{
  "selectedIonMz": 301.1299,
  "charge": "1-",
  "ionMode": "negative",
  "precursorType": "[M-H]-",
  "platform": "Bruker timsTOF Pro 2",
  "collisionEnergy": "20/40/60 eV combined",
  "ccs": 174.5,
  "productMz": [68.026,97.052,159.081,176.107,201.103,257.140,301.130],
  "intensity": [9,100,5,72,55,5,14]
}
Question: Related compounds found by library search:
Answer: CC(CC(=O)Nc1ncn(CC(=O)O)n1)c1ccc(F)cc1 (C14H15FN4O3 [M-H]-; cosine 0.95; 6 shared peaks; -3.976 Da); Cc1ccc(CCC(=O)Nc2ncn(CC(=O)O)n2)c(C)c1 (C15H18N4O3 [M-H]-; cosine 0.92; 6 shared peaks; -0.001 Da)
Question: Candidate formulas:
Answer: C14H22O7 (+2.1 ppm), C15H18N4O3 (-2.4 ppm), C12H25ClF2N2S (-7.7 ppm); 33 CHNOPSFCl formulas within 10 ppm
Question: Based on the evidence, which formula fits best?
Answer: C15H18N4O3
Question: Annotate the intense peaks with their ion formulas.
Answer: 257.140 C14H17N4O-; 176.107 C11H14NO-; 159.081 C11H11O-; 97.052 C3H5N4-; 68.026 C2H2N3-
Question: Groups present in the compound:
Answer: carboxylic acid, amide, benzene ring
Question: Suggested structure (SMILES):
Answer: CC(C)(CC(=O)Nc1ncn(CC(=O)O)n1)c1ccccc1
